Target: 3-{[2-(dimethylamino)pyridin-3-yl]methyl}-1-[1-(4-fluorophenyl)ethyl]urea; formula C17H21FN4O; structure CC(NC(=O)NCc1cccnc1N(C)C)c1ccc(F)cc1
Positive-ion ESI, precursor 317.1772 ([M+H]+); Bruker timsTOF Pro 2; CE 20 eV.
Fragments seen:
135.0923 100
178.0981 94 C9H12N3O+
123.0920 69 C7H11N2+
317.1780 22 C17H22FN4O+
92.0499 2 C6H6N+
